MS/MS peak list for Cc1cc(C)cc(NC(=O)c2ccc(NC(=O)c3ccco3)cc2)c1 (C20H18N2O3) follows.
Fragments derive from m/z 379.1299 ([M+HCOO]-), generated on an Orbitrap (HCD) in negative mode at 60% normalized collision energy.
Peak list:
{61.988, 100%}, {67.018, 28%} C4H3O-, {92.050, 58%} C6H6N-, {118.029, 17%} C7H4NO-
{265.097, 50%}
